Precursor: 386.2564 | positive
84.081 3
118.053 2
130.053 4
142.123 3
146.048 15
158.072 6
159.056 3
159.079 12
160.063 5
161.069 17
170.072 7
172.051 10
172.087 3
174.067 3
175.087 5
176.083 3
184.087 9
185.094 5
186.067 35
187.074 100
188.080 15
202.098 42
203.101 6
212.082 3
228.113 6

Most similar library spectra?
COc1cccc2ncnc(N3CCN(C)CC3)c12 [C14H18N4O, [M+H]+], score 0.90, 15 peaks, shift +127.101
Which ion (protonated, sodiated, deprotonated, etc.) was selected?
[M+H]+
Formula:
C21H31N5O2
Peak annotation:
202.098 C11H12N3O+, 186.067 C10H8N3O+, 172.051 C9H6N3O+
Functional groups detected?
methoxy, tertiary amine, benzene ring, piperazine, morpholine, pyrimidine
Translate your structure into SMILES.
C(C)(C)N1CCOC(CN2CCN(c3ncnc4cccc(OC)c34)CC2)C1
Instrument:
Bruker timsTOF Pro 2
CE:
60 eV
